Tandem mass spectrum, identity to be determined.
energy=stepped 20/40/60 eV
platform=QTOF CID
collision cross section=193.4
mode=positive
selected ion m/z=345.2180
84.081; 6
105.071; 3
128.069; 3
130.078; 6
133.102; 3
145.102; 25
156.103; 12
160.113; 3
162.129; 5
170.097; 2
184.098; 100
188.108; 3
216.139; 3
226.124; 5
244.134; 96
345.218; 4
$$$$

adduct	[M+H]+
formula	C20H28N2O3
smiles	O=C(CCC(=O)N1CCC(O)CC1)N1CCc2c(C)cc(C)cc2C1
